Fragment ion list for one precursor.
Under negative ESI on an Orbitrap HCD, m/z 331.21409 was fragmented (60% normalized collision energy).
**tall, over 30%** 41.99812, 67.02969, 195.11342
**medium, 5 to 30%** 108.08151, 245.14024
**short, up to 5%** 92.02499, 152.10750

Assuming [M-H]-, subtracting the adduct gives 331.21409 + 1.0073 = 332.2214 Da for the neutral.
5 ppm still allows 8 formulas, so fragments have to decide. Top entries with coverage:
C18H28N4O2 +0.4 ppm, 100%
C15H29FN4O3 -3.0 ppm, 95%
C16H33N2O3P -4.6 ppm, 95%
Taking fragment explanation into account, C18H28N4O2 ranks highest (+0.4 ppm; RDBE 7).
Here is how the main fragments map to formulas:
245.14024 C13H17N4O-, loss of C5H10O
195.11342 C10H15N2O2-, loss of C8H12N2
108.08151 C7H10N-, loss of C11H17N3O2
67.02969 C3H3N2-, loss of C15H24N2O2
41.99812 CNO-, loss of C17H27N3O; cyanate
Rough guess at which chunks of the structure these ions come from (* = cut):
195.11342 *C(=O)NC1(C(N)=O)CCC(C)(C)CC1
67.02969 *c1ccnn1*
With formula C18H28N4O2, the structure that explains the spectrum is CC1(C)CCC(NC(=O)c2ccnn2C2CCCC2)(C(N)=O)CC1.
